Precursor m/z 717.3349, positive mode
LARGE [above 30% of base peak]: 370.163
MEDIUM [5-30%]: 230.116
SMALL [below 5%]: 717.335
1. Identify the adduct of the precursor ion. [2M+Na]+
2. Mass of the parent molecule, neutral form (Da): 347.1733
3. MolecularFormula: C19H25NO5
4. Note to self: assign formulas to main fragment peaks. 370.163 C19H25NNaO5+, 230.116 C12H17NNaO2+
5. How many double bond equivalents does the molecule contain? 8
6. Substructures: carboxylic acid, amide, methoxy, benzene ring, pyrrolidine
7. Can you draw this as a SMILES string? N1(C(=O)C2CCC(C(=O)O)C2)CCCC1c1ccc(OC)cc1OC
8. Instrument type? Bruker timsTOF Pro 2
9. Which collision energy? stepped 20/40/60 eV
10. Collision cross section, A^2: 264.7
